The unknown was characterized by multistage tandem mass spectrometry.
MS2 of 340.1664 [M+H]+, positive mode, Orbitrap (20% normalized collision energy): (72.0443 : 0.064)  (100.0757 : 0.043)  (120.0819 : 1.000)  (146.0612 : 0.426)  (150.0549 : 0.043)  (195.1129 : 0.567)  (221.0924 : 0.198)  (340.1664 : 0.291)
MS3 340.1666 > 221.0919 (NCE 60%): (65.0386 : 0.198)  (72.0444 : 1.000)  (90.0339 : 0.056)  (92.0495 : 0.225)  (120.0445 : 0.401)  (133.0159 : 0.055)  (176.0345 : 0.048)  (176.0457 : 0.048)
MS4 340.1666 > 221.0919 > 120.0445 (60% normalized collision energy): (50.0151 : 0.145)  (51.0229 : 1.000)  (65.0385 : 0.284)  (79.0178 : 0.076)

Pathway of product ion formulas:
C16H23FN3O4+ -(C5H10FNO)-> C11H13N2O3+ -(C4H7NO2)-> C7H6NO+
Best-fit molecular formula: C16H22FN3O4. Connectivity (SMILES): COc1cc(C(=O)N(C)C)ccc1NC(=O)N1CCC(F)(CO)C1.
